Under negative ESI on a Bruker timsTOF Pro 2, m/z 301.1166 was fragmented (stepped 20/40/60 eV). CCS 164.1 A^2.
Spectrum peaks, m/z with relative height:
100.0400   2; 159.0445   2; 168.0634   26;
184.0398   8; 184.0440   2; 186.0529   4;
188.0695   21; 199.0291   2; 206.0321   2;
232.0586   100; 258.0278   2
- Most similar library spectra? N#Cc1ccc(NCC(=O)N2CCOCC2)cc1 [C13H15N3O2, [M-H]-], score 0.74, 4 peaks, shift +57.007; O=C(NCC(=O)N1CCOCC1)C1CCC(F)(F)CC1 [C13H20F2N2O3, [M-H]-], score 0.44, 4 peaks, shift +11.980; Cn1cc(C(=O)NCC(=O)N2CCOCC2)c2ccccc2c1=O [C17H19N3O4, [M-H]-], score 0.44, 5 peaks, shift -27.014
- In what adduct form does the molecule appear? [M-H]-
- Candidate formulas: C19H20ClF (+0.4 ppm), C14H17F3N2O2 (-1.1 ppm), C13H25Cl2FO2 (+7.7 ppm); 38 CHNOPSFCl formulas within 10 ppm
- Assigned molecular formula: C14H17F3N2O2
- Assign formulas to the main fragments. 188.0695 C9H9F3N-; 186.0529 C9H7F3N-; 168.0634 C9H8F2N-
- Enter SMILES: Cc1ccc(C(F)(F)F)cc1NCC(=O)N1CCOCC1
